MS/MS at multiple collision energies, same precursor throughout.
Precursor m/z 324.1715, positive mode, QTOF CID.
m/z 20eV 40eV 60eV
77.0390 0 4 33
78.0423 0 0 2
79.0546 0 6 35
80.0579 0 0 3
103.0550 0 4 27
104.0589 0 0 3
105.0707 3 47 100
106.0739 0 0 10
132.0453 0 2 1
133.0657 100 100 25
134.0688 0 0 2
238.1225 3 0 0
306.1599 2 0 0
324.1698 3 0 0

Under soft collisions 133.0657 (C9H9O+) leads; under hard collisions 105.0707 (C8H9+) leads.
Which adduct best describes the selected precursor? [M+H]+
MS2 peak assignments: 133.0657 C9H9O+; 105.0707 C8H9+; 103.0550 C8H7+; 79.0546 C6H7+; 77.0390 C6H5+
What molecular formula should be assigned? C19H21N3O2
Proposed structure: Cc1ccc(C(=O)Nc2ccccc2CN2CCNC2=O)c(C)c1
